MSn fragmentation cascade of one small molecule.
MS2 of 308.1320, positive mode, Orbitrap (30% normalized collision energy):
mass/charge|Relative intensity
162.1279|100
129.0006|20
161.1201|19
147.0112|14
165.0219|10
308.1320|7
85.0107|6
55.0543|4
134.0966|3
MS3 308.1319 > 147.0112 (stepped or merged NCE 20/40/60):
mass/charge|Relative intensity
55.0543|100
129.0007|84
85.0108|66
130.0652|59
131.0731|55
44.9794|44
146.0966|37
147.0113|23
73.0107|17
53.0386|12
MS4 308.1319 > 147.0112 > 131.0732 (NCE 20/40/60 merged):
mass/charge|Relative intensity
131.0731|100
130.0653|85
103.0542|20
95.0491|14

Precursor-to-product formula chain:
C16H22NO3S+ -(C11H15N)-> C5H7O3S+
Q: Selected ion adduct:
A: [M+H]+
Q: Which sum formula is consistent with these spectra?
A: C16H21NO3S
Q: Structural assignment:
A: Cc1cc(C)c2c(c1)N(C(=O)C1CCS(=O)(=O)C1)CCC2
